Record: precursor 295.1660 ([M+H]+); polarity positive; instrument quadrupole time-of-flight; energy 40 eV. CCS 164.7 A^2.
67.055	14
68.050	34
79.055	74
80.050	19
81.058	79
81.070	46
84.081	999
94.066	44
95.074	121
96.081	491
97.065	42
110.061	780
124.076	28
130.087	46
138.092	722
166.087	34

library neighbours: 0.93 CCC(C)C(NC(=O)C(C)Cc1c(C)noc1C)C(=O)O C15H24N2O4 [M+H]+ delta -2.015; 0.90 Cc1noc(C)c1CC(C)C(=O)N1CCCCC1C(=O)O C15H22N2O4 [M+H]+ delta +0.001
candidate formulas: C15H22N2O4 (+2.6 ppm), C14H27ClO4 (-3.6 ppm), C8H19FN8O3 (+7.8 ppm), C15H25ClF2O (+8.6 ppm), C12H26N2O4S (-8.9 ppm); 22 CHNOPSFCl formulas within 10 ppm
formula: C15H22N2O4
fragments: 138.092 C8H12NO+; 110.061 C6H8NO+; 96.081 C6H10N+; 95.074 C6H9N+; 84.081 C5H10N+; 81.070 C6H9+; 81.058 C5H7N+; 79.055 C6H7+
rdbe: 6
smiles: Cc1noc(C)c1CC(C)C(=O)NC1(C(=O)O)CCCC1
